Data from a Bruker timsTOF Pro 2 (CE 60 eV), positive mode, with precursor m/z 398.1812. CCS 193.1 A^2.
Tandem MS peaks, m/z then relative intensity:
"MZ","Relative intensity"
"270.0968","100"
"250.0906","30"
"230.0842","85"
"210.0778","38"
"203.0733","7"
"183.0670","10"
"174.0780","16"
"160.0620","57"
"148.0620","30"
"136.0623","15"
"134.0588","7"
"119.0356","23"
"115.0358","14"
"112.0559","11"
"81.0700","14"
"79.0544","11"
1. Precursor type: [M+H]+
2. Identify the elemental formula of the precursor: C18H23F3N5O2+
3. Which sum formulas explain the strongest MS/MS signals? 270.0968 C11H11F3N5+; 230.0842 C11H9FN5+; 210.0778 C11H8N5+; 160.0620 C7H6N5+; 148.0620 C6H6N5+; 136.0623 C5H6N5+; 119.0356 C5H3N4+; 81.0700 C6H9+
4. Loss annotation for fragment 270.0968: C7H12O2
5. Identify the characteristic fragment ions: 136.0623 = protonated adenine
6. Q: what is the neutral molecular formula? C18H22F3N5O2
7. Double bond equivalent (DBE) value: 9
8. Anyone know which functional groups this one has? alcohol, aniline nitrogen, piperidine, pyrrolidine, imidazole, pyrimidine, trifluoromethyl
9. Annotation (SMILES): FC(F)(F)C12CC1CN(c1ncnc3c1ncn3CC1(CO)CCOCC1)C2
10. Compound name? [4-({6-[1-(trifluoromethyl)-3-azabicyclo[3.1.0]hexan-3-yl]-9H-purin-9-yl}methyl)oxan-4-yl]methanol
